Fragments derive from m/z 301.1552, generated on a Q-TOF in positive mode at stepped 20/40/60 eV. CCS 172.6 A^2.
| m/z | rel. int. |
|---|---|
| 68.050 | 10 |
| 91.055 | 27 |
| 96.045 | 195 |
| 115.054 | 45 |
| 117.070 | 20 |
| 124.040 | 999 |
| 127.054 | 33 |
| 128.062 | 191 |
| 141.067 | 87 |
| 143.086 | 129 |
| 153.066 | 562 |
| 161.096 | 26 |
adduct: [M+H]+
candidate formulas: C17H20N2O3 (+1.8 ppm), C15H22F2N2S (+2.5 ppm), C14H27ClF2S (-3.6 ppm), C14H24ClF3O (+3.8 ppm), C11H22F2N2O5 (-5.8 ppm); 33 CHNOPSFCl formulas within 10 ppm
formula: C17H20N2O3
smiles: CCc1nc(C(=O)NCC2CCOC2c2ccccc2)co1
